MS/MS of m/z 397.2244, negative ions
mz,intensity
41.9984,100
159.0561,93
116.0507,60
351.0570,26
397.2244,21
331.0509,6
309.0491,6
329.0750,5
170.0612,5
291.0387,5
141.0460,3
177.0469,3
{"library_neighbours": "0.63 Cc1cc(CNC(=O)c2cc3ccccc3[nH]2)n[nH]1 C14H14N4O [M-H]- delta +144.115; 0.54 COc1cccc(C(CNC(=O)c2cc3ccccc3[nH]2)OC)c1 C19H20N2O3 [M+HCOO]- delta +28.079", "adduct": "[M-H]-", "neutral_mass": "398.2318", "formula": "C22H30N4O3", "precursor_ion": "C22H29N4O3-", "diagnostic_ions": "41.9984 = cyanate", "smiles": "CC1(O)CCN(C2CCN(C(=O)CCNC(=O)c3cc4ccccc4[nH]3)CC2)C1", "instrument": "Orbitrap ID-X, MSn scans merged into one pseudo-MS2", "collision_energy": "merged NCE 20/30/40/60"}
